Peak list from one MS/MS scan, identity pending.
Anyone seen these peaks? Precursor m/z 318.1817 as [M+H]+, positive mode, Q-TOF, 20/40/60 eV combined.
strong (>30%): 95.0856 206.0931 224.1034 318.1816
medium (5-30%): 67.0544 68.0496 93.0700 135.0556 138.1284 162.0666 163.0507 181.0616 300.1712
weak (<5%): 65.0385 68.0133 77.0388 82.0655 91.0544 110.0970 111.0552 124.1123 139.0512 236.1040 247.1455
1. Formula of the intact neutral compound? C17H23N3O3
2. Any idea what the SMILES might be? O=C(c1cc(=O)[nH]c(C2CC2)n1)N1CCOC2(CCCCC2)C1
